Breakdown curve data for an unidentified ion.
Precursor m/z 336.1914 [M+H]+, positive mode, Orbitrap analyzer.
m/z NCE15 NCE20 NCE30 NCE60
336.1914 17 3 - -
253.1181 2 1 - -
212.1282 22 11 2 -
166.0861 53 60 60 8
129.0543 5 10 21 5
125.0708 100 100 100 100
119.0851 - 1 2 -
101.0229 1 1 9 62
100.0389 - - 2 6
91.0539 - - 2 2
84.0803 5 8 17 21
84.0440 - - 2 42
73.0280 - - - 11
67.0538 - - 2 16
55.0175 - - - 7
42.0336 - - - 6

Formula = C17H25N3O4
Smiles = CCOC(=O)CCC(=O)N1CCC(Oc2cc(C)nc(C)n2)CC1
